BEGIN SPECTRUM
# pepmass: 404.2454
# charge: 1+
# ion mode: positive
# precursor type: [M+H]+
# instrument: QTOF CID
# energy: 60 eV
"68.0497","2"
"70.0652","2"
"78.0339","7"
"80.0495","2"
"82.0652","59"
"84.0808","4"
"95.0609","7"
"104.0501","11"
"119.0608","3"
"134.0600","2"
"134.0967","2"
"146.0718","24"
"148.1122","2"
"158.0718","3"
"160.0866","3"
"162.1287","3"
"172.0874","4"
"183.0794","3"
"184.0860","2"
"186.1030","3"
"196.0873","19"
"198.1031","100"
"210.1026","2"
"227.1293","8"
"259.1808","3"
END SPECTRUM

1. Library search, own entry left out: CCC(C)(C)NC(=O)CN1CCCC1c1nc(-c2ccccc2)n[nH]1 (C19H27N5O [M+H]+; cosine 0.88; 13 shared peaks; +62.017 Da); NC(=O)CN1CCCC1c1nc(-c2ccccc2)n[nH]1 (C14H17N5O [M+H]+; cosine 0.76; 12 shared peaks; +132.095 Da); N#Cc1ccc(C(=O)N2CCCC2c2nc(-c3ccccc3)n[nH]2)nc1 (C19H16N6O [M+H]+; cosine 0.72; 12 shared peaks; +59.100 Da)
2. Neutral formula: C24H29N5O
3. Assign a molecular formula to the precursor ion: C24H30N5O+
4. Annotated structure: CCc1cccc(CC)c1NC(=O)CN1CCCC1c1nc(-c2ccccc2)n[nH]1
